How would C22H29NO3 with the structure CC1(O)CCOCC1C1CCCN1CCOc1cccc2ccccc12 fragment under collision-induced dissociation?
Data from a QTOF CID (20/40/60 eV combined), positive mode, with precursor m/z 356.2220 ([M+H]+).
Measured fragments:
356.2226	100	C22H30NO3+
240.1387	59	C16H18NO+
97.0888	16	C6H11N+
96.0811	14	C6H10N+
171.0808	13	C12H11O+
82.0658	4	C5H8N+
70.0659	4	C4H8N+
338.2118	3	C22H28NO2+
128.0622	3	C10H8+
143.0860	2	C11H11+
CCS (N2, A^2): 181.0
